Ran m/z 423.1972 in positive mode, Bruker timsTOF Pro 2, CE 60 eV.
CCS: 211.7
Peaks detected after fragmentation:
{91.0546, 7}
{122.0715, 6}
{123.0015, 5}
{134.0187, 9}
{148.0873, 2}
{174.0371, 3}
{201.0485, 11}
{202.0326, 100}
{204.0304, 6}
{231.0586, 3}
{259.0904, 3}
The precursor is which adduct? [M+H]+
Which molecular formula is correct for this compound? C22H26N6OS
Molecular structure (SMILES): O=C(NCCCN1CCN(c2ncccn2)CC1)c1csc(Cc2ccccc2)n1
